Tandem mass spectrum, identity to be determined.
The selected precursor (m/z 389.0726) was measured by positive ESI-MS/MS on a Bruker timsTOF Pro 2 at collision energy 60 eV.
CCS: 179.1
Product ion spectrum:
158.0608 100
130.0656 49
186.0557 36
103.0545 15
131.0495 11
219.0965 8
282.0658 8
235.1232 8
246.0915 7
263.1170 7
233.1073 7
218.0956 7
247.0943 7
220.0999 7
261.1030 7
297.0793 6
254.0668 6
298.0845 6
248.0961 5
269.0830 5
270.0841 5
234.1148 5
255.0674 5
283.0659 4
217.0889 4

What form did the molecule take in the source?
[M+H]+
Best-fit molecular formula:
C19H17ClN2O3S
Resolved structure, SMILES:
c1(C(=O)Nc2ccc(Cl)c(CS(C)=O)c2)ccc(-c2ccco2)nc1C
